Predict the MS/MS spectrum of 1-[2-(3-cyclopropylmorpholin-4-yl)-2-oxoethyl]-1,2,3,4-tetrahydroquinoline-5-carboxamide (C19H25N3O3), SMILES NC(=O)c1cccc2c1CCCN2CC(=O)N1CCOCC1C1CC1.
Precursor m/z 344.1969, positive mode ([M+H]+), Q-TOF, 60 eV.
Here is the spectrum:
144.081 100
146.097 65
131.073 64
118.066 42
172.076 40
130.066 37
189.102 29
187.087 22
117.058 17
143.073 13
129.058 12
91.055 10
144.044 8
116.050 8
161.072 5
115.054 4
103.054 4
105.070 4
129.070 3
CCS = 186.8
